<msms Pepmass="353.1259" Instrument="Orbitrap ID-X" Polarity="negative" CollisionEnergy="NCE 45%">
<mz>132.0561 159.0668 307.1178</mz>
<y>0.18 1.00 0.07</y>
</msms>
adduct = [M+HCOO]-
precursor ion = C18H17N4O4-
formula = C17H16N4O2
groups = alcohol; benzene ring; pyridine; pyrimidine
smiles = OC(CNc1ncnc2ncccc12)c1ccc2c(c1)CCO2
